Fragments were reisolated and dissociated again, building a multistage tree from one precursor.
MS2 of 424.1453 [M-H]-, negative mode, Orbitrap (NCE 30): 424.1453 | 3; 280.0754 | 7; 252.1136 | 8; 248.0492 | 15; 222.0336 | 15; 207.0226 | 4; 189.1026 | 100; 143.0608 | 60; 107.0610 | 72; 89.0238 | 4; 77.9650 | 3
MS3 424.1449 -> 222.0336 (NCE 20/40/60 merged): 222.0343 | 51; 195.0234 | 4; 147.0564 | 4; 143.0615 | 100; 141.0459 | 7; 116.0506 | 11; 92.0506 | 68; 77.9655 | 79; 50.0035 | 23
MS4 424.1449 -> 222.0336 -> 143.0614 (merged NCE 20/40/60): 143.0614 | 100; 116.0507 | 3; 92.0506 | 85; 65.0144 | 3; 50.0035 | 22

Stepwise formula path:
C21H22N5O3S- -(C12H14N2O)-> C9H8N3O2S- -(HNO2S)-> C9H7N2-
FORMULA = C21H23N5O3S
SMILES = N(C(=O)C1CCCN(S(=O)(=O)c2cnn(-c3ccccc3)c2)C1)c1ccc(C)cn1
